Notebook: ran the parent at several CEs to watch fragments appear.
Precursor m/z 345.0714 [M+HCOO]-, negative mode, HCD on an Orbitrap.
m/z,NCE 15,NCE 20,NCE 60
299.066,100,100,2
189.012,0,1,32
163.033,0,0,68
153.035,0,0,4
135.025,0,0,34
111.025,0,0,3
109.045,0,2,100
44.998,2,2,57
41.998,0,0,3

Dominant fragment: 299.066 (C16H12FN2OS-) at low energy, 109.045 (C7H6F-) at high energy.
Label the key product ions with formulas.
299.066 C16H12FN2OS-; 189.012 C9H5N2OS-; 163.033 C8H7N2S-; 109.045 C7H6F-
Which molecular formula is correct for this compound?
C16H13FN2OS
Proposed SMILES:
c1cc(CC(=O)Nc2ccc3nc(C)sc3c2)ccc1F
